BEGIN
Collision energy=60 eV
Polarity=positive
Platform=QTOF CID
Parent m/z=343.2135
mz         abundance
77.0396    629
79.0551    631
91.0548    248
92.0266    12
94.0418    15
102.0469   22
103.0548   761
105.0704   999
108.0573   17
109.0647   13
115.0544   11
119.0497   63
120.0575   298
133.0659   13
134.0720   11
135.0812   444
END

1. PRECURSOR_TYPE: [M+H]+
2. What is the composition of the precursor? C19H27N4O2+
3. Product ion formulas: 105.0704 C8H9+; 103.0548 C8H7+; 79.0551 C6H7+
4. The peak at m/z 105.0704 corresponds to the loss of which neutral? C11H18N4O2
5. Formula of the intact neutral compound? C19H26N4O2
6. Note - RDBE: 9
7. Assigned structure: c1(OC)ccc(CCn2nnc(NC(=O)C(C)C3CC3)c2CC)cc1
